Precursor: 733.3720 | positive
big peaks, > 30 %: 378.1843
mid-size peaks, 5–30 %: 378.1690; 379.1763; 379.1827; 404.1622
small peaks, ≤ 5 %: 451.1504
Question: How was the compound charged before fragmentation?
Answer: [2M+Na]+
Question: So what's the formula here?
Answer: C20H25N3O3
Question: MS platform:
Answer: Bruker timsTOF Pro 2
Question: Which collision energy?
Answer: 40 eV
Question: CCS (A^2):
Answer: 255.1
